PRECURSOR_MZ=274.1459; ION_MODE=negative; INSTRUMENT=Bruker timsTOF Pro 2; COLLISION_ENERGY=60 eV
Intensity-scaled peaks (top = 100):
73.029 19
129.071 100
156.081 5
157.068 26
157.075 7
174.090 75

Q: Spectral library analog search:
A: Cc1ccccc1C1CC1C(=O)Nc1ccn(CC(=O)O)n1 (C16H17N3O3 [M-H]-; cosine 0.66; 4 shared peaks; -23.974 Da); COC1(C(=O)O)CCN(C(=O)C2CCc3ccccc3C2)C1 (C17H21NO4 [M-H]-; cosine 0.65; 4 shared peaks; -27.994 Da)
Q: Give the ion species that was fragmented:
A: [M-H]-
Q: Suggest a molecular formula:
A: C16H21NO3
Q: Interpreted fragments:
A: 157.075 C7H11NO3-; 157.068 C11H9O-; 156.081 C11H10N-; 129.071 C10H9-; 73.029 C3H5O2-
Q: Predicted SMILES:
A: CC(NC(=O)C1CCc2ccccc2C1)C(C)C(=O)O
